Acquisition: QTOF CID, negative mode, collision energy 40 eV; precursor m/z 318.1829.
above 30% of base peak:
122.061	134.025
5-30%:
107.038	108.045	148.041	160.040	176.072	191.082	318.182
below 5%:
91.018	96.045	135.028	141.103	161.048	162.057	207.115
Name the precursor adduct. [M-H]-. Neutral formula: C17H25N3O3. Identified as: N-(3-methoxyphenyl)-3-[methyl(1-methyl-6-oxopiperidin-3-yl)amino]propanamide. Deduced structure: COc1cccc(NC(=O)CCN(C)C2CCC(=O)N(C)C2)c1.
